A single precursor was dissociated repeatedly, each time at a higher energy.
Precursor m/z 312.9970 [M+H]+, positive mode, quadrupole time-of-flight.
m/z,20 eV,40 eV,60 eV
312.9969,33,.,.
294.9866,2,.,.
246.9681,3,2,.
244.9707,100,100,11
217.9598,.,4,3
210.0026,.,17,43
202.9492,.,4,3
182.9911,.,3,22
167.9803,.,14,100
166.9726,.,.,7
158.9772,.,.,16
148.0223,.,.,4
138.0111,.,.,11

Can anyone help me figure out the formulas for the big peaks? 244.9707 C9H7Cl2N2S+
Elemental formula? C13H10Cl2N2OS
Proposed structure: O=C(Nc1nc(-c2cc(Cl)ccc2Cl)cs1)C1CC1
Compound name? N-[4-(2,5-dichlorophenyl)-1,3-thiazol-2-yl]cyclopropanecarboxamide
